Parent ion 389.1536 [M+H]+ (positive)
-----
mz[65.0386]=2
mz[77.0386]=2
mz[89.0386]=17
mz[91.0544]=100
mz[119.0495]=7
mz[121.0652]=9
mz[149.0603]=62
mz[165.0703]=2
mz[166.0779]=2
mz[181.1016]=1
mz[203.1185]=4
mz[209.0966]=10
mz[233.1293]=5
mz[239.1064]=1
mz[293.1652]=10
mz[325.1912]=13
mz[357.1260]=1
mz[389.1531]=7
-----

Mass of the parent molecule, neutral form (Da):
388.1457
Which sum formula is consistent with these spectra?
C20H24N2O4S
Determine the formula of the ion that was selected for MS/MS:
C20H25N2O4S+
Determine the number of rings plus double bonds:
10
Anyone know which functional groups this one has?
amide, methoxy, sulfonamide, benzene ring, piperazine
What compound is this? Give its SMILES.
COCc1cccc(C(=O)N2CCN(S(=O)(=O)Cc3ccccc3)CC2)c1
Compound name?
1-[3-(methoxymethyl)benzoyl]-4-phenylmethanesulfonylpiperazine
MS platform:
Bruker timsTOF Pro 2
Collision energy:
20/40/60 eV combined
Collision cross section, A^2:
193.0
